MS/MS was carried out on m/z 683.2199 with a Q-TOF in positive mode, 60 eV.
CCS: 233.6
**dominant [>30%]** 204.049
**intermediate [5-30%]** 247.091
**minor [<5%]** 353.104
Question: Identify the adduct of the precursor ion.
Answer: [2M+Na]+
Question: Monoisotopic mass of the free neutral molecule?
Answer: 330.1150
Question: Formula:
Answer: C16H18N4O2S
